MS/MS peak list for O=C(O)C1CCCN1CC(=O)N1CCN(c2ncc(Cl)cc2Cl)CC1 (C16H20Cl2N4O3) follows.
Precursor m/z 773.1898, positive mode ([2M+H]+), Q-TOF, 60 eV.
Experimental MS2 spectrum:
84.083:6 100.076:12[C5H10NO+] 128.072:100[C6H10NO2+] 130.079:4 188.998:3[C7H7Cl2N2+] 232.040:22[C9H12Cl2N3+]
Collision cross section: 256.0
